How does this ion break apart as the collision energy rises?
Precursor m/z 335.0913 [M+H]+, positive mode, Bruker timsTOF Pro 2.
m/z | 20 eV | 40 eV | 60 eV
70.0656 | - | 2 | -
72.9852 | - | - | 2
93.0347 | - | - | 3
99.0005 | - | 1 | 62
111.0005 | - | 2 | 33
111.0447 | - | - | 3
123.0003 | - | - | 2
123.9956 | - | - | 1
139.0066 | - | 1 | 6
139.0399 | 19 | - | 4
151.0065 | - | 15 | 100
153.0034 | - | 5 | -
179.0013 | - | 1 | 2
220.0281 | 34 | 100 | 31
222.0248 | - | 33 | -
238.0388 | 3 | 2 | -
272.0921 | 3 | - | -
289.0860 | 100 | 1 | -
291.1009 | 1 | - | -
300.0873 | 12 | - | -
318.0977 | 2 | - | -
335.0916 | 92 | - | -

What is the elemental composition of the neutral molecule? C15H15ClN4O3
SMILES: Cc1nc(C(=O)N2CCCC2C(=O)O)nn1-c1ccc(Cl)cc1
